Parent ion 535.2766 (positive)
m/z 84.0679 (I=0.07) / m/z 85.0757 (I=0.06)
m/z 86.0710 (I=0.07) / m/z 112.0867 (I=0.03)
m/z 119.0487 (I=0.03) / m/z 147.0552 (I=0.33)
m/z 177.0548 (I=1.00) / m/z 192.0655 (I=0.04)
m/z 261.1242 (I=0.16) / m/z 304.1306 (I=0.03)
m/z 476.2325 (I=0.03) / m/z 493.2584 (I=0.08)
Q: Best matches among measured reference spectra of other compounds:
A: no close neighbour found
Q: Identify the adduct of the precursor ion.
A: [M+H]+
Q: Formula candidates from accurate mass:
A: C27H34N8O4 (-1.8 ppm), C24H43FN4O4S2 (-3.1 ppm), C22H40ClFN8O2S (+4.8 ppm), C22H44ClFN2O9 (-4.9 ppm); 143 CHNOPSFCl formulas within 5 ppm
Q: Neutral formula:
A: C27H34N8O4
Q: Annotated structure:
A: COC(=O)c1cc(CN2CCN(C(=N)N)CC2)cc(C(=O)N2CCN(C(=O)c3ccc(C(=N)N)cc3)CC2)c1
Q: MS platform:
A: Orbitrap ID-X
Q: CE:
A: NCE 45
